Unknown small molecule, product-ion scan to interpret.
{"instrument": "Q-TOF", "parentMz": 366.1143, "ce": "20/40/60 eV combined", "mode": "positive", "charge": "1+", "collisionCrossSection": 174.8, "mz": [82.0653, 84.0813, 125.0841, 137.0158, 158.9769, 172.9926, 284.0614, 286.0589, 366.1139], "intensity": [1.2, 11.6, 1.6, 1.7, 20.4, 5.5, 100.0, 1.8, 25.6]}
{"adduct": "[M+H]+", "formula": "C18H21Cl2N3O", "groups": "amide, benzene ring, pyrrolidine, imidazole, aryl chloride", "smiles": "Cc1nccn1CC1CCCN1C(=O)CCc1ccc(Cl)cc1Cl"}
